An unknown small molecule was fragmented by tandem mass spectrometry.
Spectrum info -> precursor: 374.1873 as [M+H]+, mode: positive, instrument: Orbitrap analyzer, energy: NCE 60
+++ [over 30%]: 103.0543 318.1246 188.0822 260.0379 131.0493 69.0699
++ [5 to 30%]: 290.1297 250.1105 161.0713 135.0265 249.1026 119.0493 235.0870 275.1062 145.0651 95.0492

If [M+H]+ is correct, the neutral compound is 374.1873 - 1.0073 = 373.1800 Da.
Against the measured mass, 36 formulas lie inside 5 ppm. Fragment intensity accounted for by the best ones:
C14H25FN7O2P +2.4 ppm, 88%
C23H23N3O2 +2.7 ppm, 90%
C13H21F2N9O2 +3.7 ppm, 88%
Fragment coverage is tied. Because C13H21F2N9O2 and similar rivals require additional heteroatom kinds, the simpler C23H23N3O2 is chosen (+2.7 ppm; RDBE 14).
Annotated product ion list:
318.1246 C19H16N3O2+, loss of C4H8
290.1297 C18H16N3O+, loss of C5H8O
250.1105 C16H14N2O+, loss of C7H10NO
249.1026 C16H13N2O+, loss of C7H11NO
131.0493 C9H7O+, loss of C14H17N3O
103.0543 C8H7+, loss of C15H17N3O2
69.0699 C5H9+, loss of C18H15N3O2
Pieces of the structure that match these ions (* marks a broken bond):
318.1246 *Cc1cc(-c2cc(CC#N)n(-c3ccc(OC)cc3)n2)ccc1O*
290.1297 *c1ccc(-c2cc(CC#N)n(-c3ccc(OC)cc3)n2)cc1*
69.0699 *CCC(*)(C)C
Identity: [3-(2,2-dimethyl-3,4-dihydro-2H-chromen-6-yl)-1-(4-methoxyphenyl)-1H-pyrazol-5-yl]acetonitrile, C23H23N3O2, structure COc1ccc(-n2nc(-c3ccc4c(c3)CCC(C)(C)O4)cc2CC#N)cc1.
